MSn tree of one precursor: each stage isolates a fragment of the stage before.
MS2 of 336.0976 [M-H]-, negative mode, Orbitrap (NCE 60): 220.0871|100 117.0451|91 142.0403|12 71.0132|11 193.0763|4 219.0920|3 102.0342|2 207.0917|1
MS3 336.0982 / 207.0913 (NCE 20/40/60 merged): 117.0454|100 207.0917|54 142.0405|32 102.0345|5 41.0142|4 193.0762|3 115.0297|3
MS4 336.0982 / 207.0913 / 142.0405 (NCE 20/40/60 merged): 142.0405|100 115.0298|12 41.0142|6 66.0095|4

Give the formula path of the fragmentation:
C18H14N3O4-, minus C4H3NO4 gives C14H11N2-
What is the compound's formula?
C18H15N3O4
Please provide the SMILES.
O=C(O)CC(Nc1nc(-c2ccccc2)nc2ccccc12)C(=O)O
